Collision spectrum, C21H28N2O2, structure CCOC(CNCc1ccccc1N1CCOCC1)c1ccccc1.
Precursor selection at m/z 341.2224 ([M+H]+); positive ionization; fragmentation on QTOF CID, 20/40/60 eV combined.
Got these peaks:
91.0548:44 117.0583:35 118.0656:115 120.0814:53 130.0659:25 131.0739:46 132.0812:35 133.0891:25 146.0971:125 148.1128:125 176.1084:999
Collision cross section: 181.5
